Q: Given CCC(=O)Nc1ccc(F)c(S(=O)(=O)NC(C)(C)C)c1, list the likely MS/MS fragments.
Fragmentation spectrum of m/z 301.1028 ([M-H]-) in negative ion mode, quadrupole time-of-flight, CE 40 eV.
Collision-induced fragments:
(96.045, 4)
(96.048, 3)
(109.033, 22)
(110.041, 34) C6H5FN-
(116.013, 5) C7H2NO-
(130.053, 3)
(136.021, 100) C7H3FNO-
(144.069, 8)
(145.077, 4)
(146.062, 82) C9H8NO-
(165.060, 95)
(166.067, 62) C9H9FNO-
(172.995, 7) C6H4FNO2S-
(173.071, 9)
(189.013, 3) C6H6FN2O2S-
(201.103, 30)
(215.120, 4)
(221.111, 25)
(245.077, 17) C10H14FN2O2S-
(301.105, 9) C13H18FN2O3S-
CCS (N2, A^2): 169.2
